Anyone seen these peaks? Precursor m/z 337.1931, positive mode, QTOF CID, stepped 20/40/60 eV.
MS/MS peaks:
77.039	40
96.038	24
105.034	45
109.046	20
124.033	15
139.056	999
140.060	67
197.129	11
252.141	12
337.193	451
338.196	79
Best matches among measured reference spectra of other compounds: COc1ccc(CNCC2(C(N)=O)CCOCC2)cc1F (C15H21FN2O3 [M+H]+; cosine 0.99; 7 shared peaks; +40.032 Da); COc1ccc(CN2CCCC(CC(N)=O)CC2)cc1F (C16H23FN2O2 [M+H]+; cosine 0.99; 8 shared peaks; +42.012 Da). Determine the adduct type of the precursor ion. [M+H]+. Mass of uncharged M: 336.1849. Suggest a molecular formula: C18H25FN2O3. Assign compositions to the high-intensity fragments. 139.056 C8H8FO+. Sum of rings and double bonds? 7. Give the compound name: N-cyclopropyl-2-{1-[(3-fluoro-4-methoxyphenyl)methyl]piperidin-4-yl}-2-hydroxyacetamide. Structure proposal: C1CC(C(O)C(=O)NC2CC2)CCN1Cc1ccc(OC)c(F)c1.
